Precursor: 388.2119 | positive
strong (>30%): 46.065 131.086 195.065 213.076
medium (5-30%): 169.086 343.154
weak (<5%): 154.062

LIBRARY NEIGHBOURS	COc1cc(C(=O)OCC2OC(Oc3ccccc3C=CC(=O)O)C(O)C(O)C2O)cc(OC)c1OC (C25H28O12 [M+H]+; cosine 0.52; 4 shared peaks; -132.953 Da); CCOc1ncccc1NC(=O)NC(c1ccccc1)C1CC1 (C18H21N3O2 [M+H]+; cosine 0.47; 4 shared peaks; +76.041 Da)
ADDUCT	[M+H]+
NEUTRAL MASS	387.2046
FORMULA	C22H29NO5
FRAGMENTS	195.065 C10H11O4+, 131.086 C10H11+, 46.065 C2H8N+
SMILES	CCC(COC(=O)c1cc(OC)c(OC)c(OC)c1)(c1ccccc1)N(C)C
INSTRUMENT	Orbitrap ID-X
COLLISION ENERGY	NCE 20%
